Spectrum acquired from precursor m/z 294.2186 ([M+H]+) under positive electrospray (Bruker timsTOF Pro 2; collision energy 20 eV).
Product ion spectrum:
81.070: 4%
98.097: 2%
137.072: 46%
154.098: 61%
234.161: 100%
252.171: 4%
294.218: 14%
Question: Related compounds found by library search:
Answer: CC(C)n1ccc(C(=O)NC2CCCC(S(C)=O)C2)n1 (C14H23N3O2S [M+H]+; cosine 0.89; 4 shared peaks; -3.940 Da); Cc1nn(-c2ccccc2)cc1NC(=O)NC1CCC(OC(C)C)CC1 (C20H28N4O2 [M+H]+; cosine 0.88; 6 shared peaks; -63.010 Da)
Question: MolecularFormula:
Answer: C16H27N3O2
Question: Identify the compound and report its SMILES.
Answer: CCCc1cc(C(=O)NC2CCC(OC(C)C)CC2)[nH]n1
